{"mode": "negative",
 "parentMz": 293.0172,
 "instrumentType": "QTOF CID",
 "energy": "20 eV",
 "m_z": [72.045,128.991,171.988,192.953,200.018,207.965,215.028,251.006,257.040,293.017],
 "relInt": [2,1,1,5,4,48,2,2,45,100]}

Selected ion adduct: [M-H]-. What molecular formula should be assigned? C10H12ClFN2O3S. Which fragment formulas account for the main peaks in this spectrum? 257.040 C10H10FN2O3S-, 207.965 C6H4ClFNO2S-, 200.018 C8H7FNO2S-, 192.953 C6H3ClFO2S-. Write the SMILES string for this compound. CNC(=O)CCNS(=O)(=O)c1ccc(F)cc1Cl. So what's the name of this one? 3-(2-chloro-4-fluorobenzenesulfonamido)-N-methylpropanamide.
